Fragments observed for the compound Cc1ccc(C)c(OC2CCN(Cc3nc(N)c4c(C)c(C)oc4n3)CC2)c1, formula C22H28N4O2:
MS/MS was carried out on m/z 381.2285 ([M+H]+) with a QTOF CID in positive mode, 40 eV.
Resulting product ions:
# m/z, I(rel) (%)
135.056, 4
149.071, 5
176.082, 100
190.098, 4
203.095, 6
205.109, 13
217.110, 5
219.124, 5
228.114, 2
230.128, 3
231.126, 2
243.137, 3
245.140, 3
259.156, 20
381.229, 8
Collision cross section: 204.9
